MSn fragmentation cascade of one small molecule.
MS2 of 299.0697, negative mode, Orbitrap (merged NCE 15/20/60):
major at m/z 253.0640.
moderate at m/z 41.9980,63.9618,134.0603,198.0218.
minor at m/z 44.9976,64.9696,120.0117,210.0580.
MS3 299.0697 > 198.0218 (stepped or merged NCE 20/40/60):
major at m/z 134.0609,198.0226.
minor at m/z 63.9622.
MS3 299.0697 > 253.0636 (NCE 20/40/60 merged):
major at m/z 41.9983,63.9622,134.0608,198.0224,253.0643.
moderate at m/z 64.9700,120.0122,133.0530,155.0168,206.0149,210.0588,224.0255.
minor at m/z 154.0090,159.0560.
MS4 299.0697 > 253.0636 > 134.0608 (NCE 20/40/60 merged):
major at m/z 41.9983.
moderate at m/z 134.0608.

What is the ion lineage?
C12H15N2O5S- -(C4H7NO2)-> C8H8NO3S-
C12H15N2O5S- -(CH2O2)-> C11H13N2O3S- -(C3H5NO2S)-> C8H8NO-
adduct: [M+HCOO]-
formula: C11H14N2O3S
smiles: Cc1ccc(S(=O)(=O)NC2CC2)cc1C(N)=O
